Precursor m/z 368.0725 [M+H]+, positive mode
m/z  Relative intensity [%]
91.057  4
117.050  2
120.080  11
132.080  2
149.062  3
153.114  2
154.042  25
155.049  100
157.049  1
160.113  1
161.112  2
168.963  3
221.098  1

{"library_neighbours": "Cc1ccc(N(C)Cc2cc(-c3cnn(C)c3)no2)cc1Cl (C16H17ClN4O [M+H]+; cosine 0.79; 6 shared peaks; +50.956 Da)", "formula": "C17H18ClNO4S", "smiles": "COC(=O)Cc1cccc(S(=O)(=O)N(C)c2ccc(C)c(Cl)c2)c1", "instrument": "Bruker timsTOF Pro 2", "collision_energy": "40 eV", "ccs": "186.9"}
